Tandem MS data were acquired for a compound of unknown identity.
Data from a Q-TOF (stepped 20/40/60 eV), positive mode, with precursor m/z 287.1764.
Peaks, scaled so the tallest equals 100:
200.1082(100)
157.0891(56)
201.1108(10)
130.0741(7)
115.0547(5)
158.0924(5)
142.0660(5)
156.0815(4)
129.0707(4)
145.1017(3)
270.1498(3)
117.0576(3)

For [M+H]+ the neutral molecule weighs 287.1764 - 1.0073 = 286.1691.
There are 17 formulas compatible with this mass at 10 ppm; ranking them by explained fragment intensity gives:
C17H22N2O2 +3.5 ppm, 93%
C10H19FN8O +8.9 ppm, 83%
C8H24FN6O2P +3.1 ppm, 64%
C7H20F2N8O2 +4.9 ppm, 57%
Final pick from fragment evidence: C17H22N2O2, at +3.5 ppm, RDBE 8.
Subformula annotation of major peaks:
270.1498 C17H20NO2+, loss of ammonia (H3N)
200.1082 C13H14NO+, loss of C4H9NO
157.0891 C11H11N+, loss of C6H12NO2
156.0815 C11H10N+, loss of C6H13NO2
117.0576 C8H7N+, loss of C9H16NO2
Candidate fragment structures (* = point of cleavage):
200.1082 *C(=O)c1cc2cc(C(C)(C)C)ccc2[nH]1
117.0576 *c1ccc2[nH]c(*)cc2c1
Record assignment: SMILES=C=CC(CO)NC(=O)c1cc2cc(C(C)(C)C)ccc2[nH]1; formula=C17H22N2O2
